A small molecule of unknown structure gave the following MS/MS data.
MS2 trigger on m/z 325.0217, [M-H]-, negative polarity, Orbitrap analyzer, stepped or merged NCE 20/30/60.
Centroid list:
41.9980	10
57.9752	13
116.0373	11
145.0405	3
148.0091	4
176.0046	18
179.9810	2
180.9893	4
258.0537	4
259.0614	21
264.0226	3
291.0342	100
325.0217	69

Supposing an [M-H]- ion, M works out to 325.0217 + 1.0073 = 326.0290 Da.
5 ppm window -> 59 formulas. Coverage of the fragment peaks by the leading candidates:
C13H12FN2O3PS -0.2 ppm, 87%
C15H10N4OS2 -1.9 ppm, 100%
C9H9F3N4O4S -2.1 ppm, 87%
C7H12ClFN8S2 -2.8 ppm, 95%
Annotation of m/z 41.9980 as CNO- requires C15H10N4OS2; C7H12ClFN8S2 cannot supply it.
The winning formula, C15H10N4OS2, shows a -1.9 ppm deviation and RDBE 13.
Can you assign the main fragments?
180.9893 C7H5N2S2-, loss of C8H4N2O
176.0046 C8H4N2OS-, loss of C7H5N2S
148.0091 C7H4N2S-, loss of C8H5N2OS
116.0373 C7H4N2-, loss of C8H5N2OS2
41.9980 CNO-, loss of C14H9N3S2; cyanate
Cleavage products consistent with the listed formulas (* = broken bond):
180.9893 *SCc1cccc2nsnc12
176.0046 *Sc1nc(=O)c2ccccc2[nH]1
148.0091 *Cc1cccc2nsnc12
This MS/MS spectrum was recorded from O=c1nc(SCc2cccc3nsnc23)[nH]c2ccccc12, which has the formula C15H10N4OS2.
